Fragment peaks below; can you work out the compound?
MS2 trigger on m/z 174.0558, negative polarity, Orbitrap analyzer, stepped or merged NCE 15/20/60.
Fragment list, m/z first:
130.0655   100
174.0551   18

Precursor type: [M-H]-. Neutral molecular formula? C10H9NO2. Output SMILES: Cn1c(C(=O)O)cc2ccccc21.
